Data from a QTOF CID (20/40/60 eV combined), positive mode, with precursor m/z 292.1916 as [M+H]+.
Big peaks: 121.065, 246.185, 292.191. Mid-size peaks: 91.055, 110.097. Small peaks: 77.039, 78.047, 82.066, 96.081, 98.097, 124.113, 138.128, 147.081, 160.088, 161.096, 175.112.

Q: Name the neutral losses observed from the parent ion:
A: CH2O2 (formic acid (or H2O + CO)) to 246.185
Q: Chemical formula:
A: C17H25NO3
Q: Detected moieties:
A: carboxylic acid; methoxy; tertiary amine; benzene ring; piperidine
Q: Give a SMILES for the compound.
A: CCC(C(=O)O)N1CCC(Cc2ccc(OC)cc2)CC1
Q: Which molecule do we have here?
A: 2-{4-[(4-methoxyphenyl)methyl]piperidin-1-yl}butanoic acid
